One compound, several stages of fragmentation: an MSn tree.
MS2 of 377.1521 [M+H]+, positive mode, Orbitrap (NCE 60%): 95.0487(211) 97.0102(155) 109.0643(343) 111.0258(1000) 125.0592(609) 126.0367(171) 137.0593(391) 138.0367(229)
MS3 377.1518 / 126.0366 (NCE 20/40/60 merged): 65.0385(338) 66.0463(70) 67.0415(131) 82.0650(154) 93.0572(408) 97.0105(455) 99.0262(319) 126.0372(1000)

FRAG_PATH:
C19H25N2O4S+, minus C13H17NO4 gives C6H8NS+
Q: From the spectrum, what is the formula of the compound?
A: C19H24N2O4S
Q: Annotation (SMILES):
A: COc1cccc(OCC(=O)NCC(c2cccs2)N2CCOCC2)c1
